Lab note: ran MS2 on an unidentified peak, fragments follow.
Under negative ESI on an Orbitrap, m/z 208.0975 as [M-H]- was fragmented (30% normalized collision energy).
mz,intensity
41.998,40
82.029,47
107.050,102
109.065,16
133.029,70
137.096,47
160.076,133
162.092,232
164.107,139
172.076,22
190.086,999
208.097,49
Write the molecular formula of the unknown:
C11H15NO3
Canonical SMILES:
O=C(O)C1CC=CCC1C(=O)NC1CC1
